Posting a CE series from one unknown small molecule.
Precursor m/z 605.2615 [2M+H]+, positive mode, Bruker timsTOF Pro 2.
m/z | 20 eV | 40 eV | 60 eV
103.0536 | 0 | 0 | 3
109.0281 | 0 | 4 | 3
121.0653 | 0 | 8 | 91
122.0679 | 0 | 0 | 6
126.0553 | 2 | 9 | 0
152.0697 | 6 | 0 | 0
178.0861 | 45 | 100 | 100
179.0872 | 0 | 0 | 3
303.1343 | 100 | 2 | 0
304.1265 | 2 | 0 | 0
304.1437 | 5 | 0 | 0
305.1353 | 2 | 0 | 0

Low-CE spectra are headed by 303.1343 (C16H19N2O4+); high-CE spectra are headed by 178.0861 (C10H12NO2+).
1. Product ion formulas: 303.1343 C16H19N2O4+; 178.0861 C10H12NO2+; 121.0653 C8H9O+
2. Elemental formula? C16H18N2O4
3. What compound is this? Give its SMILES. Cc1ccc(C(=O)NC(C)c2ccc(OCC(N)=O)cc2)o1
